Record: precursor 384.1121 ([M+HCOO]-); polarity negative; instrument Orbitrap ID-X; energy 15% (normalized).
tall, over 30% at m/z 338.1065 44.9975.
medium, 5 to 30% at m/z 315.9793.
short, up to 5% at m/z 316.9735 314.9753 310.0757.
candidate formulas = C19H18ClN3O (+0.2 ppm), C14H23F2NO2S2 (+0.2 ppm), C11H19ClF5N3O (+0.6 ppm), C9H21N7O3S2 (-2.5 ppm); 33 CHNOPSFCl formulas within 5 ppm
formula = C19H18ClN3O
rdbe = 12
name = 4-(4-CHLOROPHENYL)-1-ETHYL-N-[(PYRIDIN-3-YL)METHYL]-1H-PYRROLE-2-CARBOXAMIDE
smiles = CCn1cc(-c2ccc(Cl)cc2)cc1C(=O)NCc1cccnc1
